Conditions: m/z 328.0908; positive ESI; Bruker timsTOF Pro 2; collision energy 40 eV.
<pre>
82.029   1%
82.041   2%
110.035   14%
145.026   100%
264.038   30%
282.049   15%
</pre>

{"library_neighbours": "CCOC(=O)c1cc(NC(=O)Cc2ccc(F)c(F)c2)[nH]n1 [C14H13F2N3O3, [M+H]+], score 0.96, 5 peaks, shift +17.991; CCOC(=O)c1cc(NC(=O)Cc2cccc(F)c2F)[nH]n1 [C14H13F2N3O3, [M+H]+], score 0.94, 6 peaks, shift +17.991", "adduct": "[M+H]+", "formula": "C14H12F3N3O3", "fragments": "282.049 C12H7F3N3O2+, 264.038 C12H5F3N3O+, 145.026 C7H4F3+", "groups": "ester; amide; benzene ring; pyrazole; aryl fluoride", "smiles": "CCOC(=O)c1cc(NC(=O)Cc2cc(F)c(F)cc2F)[nH]n1", "name": "ethyl 5-[2-(2,4,5-trifluorophenyl)acetamido]-1H-pyrazole-3-carboxylate"}
